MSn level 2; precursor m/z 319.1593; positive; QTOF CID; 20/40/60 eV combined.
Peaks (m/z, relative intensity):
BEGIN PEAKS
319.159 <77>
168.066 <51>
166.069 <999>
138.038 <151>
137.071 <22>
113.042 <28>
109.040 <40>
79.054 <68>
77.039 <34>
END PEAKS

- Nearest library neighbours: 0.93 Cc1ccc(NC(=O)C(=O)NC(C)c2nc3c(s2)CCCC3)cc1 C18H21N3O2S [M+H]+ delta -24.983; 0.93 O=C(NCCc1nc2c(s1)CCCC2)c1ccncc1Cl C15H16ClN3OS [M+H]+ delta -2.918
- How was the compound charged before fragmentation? [M+H]+
- Neutral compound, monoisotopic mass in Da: 318.1514
- What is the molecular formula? C16H22N4OS
- Structure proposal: n1c(C(C)NC(=O)c2cc(C)nn2CC)sc2c1CCCC2
